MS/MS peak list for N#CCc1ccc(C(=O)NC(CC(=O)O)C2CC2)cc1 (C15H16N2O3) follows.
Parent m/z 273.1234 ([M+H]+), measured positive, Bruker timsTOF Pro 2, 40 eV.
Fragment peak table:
[144.0448, 100] "C9H6NO+",[116.0499, 53] "C8H6N+",[91.0541, 18] "C7H7+",[71.0490, 17] "C4H7O+",[161.0706, 10] "C9H9N2O+",[95.0487, 9] "C6H7O+",[89.0381, 9] "C7H5+",[67.0546, 6] "C5H7+"
Collision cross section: 168.1
